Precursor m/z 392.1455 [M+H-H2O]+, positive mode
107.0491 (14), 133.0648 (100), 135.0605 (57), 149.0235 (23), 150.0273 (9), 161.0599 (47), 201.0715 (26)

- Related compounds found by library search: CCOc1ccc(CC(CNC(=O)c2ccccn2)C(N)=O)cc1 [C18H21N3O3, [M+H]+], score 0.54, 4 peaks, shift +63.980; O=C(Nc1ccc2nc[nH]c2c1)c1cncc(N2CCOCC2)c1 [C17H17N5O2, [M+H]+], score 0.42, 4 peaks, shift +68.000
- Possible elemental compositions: C24H21F2NO3 (-0.4 ppm), C18H22F2N5O2P (+2.1 ppm), C18H27Cl2F2N3O (-2.8 ppm), C12H24F4N5O4P (-3.5 ppm), C18H26ClF2NO5 (+5.0 ppm); 71 CHNOPSFCl formulas within 5 ppm
- Give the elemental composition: C24H21F2NO3
- Identify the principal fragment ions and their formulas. 201.0715 C13H10FO+, 161.0599 C10H9O2+, 135.0605 C9H8F+, 133.0648 C9H9O+, 107.0491 C7H7O+
- Functional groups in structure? lactam; phenol; alcohol; benzene ring; aryl fluoride
- Output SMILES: c1cc(C(O)CCC2C(=O)N(c3ccc(F)cc3)C2c2ccc(O)cc2)ccc1F
- Annotated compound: Ezetimibe
- Instrument: Orbitrap ID-X
- Collision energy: 30% (normalized)
